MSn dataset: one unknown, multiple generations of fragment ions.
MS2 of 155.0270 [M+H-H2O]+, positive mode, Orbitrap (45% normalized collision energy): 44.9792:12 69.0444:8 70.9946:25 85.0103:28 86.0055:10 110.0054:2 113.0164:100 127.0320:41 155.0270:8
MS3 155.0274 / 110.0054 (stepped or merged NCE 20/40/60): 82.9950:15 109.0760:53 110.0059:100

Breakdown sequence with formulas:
C6H7N2OS+, minus CH3NO gives C5H4NS+
Determine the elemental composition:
C6H8N2O2S
SMILES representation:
Nc1nc(CCC(=O)O)cs1
Known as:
3-(2-amino-1,3-thiazol-4-yl)propanoic acid
